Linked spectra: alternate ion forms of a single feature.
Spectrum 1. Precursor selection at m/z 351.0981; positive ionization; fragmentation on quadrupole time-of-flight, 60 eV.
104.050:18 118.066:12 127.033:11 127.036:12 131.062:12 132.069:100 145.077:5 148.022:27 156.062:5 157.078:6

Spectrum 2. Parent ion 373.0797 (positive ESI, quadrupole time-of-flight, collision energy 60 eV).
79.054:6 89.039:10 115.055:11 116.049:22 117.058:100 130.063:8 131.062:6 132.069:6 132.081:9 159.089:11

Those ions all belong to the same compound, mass 350.0908 from 351.0981 as [M+H]+; 350.0905 from 373.0797 as [M+Na]+.
{"formula": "C17H16F2N2O2S", "fragments": "from the [M+Na]+ precursor, 117.058 C8H7N+, 116.049 C8H6N+, 89.039 C7H5+", "smiles": "c1c[nH]c2ccc(N(CC)S(=O)(=O)Cc3c(F)cccc3F)cc12"}
